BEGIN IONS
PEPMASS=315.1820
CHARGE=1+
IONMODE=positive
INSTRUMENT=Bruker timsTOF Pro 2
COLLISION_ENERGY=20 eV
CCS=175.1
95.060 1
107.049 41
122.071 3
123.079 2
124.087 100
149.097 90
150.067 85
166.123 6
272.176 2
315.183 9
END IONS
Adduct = [M+H]+
Formula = C17H22N4O2
Smiles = n1ccc(CNC(=O)NCc2ccccc2OC(C)C)nc1C
